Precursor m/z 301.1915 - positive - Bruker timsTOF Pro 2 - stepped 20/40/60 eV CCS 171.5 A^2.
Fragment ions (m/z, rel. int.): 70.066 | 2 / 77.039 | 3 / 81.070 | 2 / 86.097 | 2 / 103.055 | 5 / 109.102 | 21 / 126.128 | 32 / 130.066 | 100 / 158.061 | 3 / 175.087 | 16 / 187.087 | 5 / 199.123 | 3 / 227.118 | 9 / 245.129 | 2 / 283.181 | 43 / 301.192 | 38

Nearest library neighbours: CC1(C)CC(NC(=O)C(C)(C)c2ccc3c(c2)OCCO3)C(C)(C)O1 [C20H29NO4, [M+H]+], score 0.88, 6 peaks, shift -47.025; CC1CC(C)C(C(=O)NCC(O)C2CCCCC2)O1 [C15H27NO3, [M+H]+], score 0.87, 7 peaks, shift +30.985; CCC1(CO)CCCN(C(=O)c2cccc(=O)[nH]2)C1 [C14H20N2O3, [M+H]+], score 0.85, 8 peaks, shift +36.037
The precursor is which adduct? [M+H]+
Neutral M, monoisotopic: 300.1838
Formula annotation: C18H24N2O2
Interpreted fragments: 283.181 C18H23N2O+; 130.066 C9H8N+; 126.128 C8H16N+
Loss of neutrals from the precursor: H2O (water) to 283.181
Motif-indicating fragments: 130.066 = indolylmethyl (quinolinium), 77.039 = phenyl
What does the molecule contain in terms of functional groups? amide; benzene ring; indole
Q: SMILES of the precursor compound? CC1(C)OC(C)(C)CC1NC(=O)Cc1c[nH]c2ccccc12
What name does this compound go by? 2-(1H-indol-3-yl)-N-(2,2,5,5-tetramethyloxolan-3-yl)acetamide
